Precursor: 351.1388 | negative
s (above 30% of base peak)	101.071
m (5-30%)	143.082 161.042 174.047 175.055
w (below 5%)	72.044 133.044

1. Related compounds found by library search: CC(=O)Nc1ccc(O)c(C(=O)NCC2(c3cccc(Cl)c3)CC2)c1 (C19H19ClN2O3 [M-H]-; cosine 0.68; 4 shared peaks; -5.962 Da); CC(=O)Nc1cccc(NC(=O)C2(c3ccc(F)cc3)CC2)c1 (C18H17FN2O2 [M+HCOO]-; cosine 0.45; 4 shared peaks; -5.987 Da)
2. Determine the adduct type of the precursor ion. [M+HCOO]-
3. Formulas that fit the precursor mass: C16H22N2O2S (+1.3 ppm), C17H23O3P (+6.9 ppm), C8H21ClF2N6O2 (+7.6 ppm); 33 CHNOPSFCl formulas within 10 ppm
4. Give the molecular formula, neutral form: C16H22N2O2S
5. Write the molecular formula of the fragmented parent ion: C17H23N2O4S-
6. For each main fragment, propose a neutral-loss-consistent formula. 161.042 C10H9S-; 143.082 C6H11N2O2-; 101.071 C4H9N2O-
7. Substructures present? amide; thioether; benzene ring
8. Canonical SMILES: CC(=O)NCCNC(=O)CSC1CCCc2ccccc21
9. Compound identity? N-(2-acetamidoethyl)-2-(1,2,3,4-tetrahydronaphthalen-1-ylsulfanyl)acetamide
10. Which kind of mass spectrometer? Bruker timsTOF Pro 2
11. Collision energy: 40 eV
12. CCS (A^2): 194.2
